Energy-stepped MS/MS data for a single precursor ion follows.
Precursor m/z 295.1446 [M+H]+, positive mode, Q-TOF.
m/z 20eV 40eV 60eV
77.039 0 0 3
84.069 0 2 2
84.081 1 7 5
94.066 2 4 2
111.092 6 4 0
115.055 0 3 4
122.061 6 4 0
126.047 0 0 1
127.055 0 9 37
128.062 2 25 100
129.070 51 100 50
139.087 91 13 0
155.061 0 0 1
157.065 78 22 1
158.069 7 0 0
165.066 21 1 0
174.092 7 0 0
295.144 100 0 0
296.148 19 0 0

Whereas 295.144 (C18H19N2O2+) is the most intense fragment under gentle conditions, 128.062 (C10H8+) prevails under harsh ones.
{"fragments": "165.066 C8H9N2O2+, 157.065 C11H9O+, 139.087 C7H11N2O+, 129.070 C10H9+, 128.062 C10H8+, 127.055 C10H7+", "formula": "C18H18N2O2", "smiles": "O=C(Nc1noc2c1CCCC2)C1C2Cc3ccccc3C21"}
